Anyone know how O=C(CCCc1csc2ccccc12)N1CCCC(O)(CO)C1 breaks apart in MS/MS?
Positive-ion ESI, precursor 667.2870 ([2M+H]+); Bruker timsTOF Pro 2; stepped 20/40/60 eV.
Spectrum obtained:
mass	norm. int.	label
84.082	2.4	C5H10N+
96.081	8.7	C6H10N+
114.093	27.0	C6H12NO+
132.103	19.9	C6H14NO2+
175.057	2.5	C11H11S+
185.043	2.5	C12H9S+
203.053	24.8	C12H11OS+
334.147	100.0	C18H24NO3S+
